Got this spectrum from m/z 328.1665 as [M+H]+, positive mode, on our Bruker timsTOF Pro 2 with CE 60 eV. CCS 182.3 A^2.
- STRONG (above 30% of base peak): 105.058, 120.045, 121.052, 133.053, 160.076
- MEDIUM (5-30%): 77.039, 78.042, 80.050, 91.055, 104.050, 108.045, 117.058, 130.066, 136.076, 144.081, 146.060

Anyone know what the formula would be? C18H21N3O3. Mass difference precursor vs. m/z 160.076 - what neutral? C8H12N2O2. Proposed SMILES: COc1ccccc1N1CCC(NC(=O)c2ccn(C)c(=O)c2)C1.
